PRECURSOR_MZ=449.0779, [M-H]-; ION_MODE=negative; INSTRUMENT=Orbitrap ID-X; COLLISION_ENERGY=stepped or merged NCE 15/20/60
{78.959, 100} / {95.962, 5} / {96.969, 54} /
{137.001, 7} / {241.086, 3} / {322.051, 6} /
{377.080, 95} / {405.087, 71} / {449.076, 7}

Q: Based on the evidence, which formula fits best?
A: C17H16FN6O6P
Q: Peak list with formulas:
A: 405.087 C16H15FN6O4P-, 96.969 H2O4P-, 95.962 HO4P-, 78.959 O3P-
Q: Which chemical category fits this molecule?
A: Pyridines and derivatives / Phenylpyridines
Q: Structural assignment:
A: Cn1nnc(-c2ccc(-c3ccc(N4CC(COP(=O)(O)O)OC4=O)cc3F)cn2)n1
Q: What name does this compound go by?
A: Tedizolid phosphate
